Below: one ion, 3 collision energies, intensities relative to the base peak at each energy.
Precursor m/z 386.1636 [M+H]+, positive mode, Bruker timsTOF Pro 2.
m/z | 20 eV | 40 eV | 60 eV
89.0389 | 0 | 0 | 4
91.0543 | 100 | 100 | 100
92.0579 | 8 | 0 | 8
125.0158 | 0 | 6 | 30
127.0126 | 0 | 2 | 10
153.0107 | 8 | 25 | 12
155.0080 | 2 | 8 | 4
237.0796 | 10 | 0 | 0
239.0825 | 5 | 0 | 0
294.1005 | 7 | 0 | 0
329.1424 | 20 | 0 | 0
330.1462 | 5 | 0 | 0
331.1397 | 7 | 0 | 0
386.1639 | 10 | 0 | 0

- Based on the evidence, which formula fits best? C21H24ClN3O2
- Name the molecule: N-benzyl-4-(5-chloro-2-methylbenzoyl)-N-methylpiperazine-1-carboxamide
- Structure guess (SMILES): c1ccccc1CN(C)C(=O)N1CCN(C(=O)c2cc(Cl)ccc2C)CC1
